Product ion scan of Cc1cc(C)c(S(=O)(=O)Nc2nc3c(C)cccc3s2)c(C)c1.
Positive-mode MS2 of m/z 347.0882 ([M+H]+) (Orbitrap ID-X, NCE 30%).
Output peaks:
m/z	91.0541	119.0853	137.0959	147.0915	163.0323	164.0401	183.0473	226.9943	347.0878
Abundance	0.02	0.75	0.51	0.59	0.15	1.00	0.07	0.07	0.27
